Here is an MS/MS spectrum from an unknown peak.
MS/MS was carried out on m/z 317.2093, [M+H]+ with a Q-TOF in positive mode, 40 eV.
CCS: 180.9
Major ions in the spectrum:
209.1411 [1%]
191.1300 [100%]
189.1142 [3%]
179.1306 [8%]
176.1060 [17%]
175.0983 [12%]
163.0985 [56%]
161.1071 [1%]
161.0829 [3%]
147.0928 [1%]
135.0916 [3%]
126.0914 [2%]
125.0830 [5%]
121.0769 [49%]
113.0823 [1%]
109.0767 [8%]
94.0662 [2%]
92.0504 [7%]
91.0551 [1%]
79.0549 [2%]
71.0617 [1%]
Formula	C16H24N6O
Smiles	Cc1cccc(NCC2CC(c3nnc(N(C)C)[nH]3)CC2O)n1
Name	(1R,2R,4S)-4-[5-(dimethylamino)-4H-1,2,4-triazol-3-yl]-2-{[(6-methylpyridin-2-yl)amino]methyl}cyclopentan-1-ol
